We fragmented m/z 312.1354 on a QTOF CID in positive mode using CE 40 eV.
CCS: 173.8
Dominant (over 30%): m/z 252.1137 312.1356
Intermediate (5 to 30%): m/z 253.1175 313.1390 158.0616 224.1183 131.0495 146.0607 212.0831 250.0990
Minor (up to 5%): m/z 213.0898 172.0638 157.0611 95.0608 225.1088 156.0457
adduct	[M+H]+
formula	C17H17N3O3
smiles	c1(-c2nnc3n2CCC(C(=O)OC)C3)oc2ccccc2c1C
